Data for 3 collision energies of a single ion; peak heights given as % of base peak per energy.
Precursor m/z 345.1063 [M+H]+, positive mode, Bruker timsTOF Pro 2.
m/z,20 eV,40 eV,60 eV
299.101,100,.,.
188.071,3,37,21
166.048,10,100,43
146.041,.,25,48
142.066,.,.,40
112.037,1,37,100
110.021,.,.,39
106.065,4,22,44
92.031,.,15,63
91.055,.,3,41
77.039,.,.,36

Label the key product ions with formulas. 299.101 C14H14F3N2O2+; 188.071 C11H10NO2+; 166.048 C6H7F3NO+; 110.021 C3H3F3N+; 92.031 C3H4F2N+; 77.039 C6H5+. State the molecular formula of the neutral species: C15H15F3N2O4. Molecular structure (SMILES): O=C(O)Cc1cccc(NC(=O)C2CC(=O)N(CC(F)(F)F)C2)c1.
